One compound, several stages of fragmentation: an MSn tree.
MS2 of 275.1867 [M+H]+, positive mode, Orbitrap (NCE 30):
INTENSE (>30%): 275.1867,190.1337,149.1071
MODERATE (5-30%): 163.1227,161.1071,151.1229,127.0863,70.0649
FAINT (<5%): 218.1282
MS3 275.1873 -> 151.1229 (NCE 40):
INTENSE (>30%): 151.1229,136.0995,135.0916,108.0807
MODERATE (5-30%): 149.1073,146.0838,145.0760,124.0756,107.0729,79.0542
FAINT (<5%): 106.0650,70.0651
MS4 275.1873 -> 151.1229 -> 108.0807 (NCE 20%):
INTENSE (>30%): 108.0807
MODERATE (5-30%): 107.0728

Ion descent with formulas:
C15H23N4O+ -(C6H8N2O)-> C9H15N2+ -(C2H5N)-> C7H10N+
- Predicted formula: C15H22N4O
- What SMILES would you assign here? C=CCNC(=O)CN1CCc2ccnc(N(C)C)c2C1
